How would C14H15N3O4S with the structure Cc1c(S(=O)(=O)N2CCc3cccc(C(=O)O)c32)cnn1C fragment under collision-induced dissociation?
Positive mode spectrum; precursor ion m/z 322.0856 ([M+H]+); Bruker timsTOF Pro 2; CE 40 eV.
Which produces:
90.0478 2
91.0553 2
92.0639 3
116.0493 3
117.0540 3
117.0581 10
117.0625 2
118.0648 7
144.0443 10
145.0526 100
146.0602 56
146.1001 3
159.0235 3
162.0566 2
163.0634 40
164.0745 3
209.0712 3
212.0963 2
240.1135 3
